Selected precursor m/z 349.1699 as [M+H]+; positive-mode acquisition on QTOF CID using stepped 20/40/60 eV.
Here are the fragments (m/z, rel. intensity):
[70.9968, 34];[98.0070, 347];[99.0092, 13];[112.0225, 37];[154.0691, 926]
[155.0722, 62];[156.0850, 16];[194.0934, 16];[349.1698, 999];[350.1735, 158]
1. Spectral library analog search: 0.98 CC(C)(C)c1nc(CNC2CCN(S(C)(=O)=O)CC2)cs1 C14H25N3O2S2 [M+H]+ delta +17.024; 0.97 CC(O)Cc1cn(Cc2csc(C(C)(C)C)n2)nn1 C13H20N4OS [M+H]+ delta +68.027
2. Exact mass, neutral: 348.1620
3. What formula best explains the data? C17H24N4O2S
4. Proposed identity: 1-[(2-tert-butyl-1,3-thiazol-4-yl)methyl]-4-(3-methyl-1,2-oxazole-5-carbonyl)piperazine
5. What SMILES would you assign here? Cc1cc(C(=O)N2CCN(Cc3csc(C(C)(C)C)n3)CC2)on1
